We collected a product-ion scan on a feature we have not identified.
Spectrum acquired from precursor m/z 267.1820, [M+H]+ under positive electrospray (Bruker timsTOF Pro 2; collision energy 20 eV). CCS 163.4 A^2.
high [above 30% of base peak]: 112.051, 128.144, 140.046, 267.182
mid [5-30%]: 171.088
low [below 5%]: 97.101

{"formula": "C13H22N4O2", "smiles": "CN(CC1CCCCC1)C(=O)Cn1cnn(C)c1=O", "name": "N-(cyclohexylmethyl)-N-methyl-2-(1-methyl-5-oxo-4,5-dihydro-1H-1,2,4-triazol-4-yl)acetamide"}
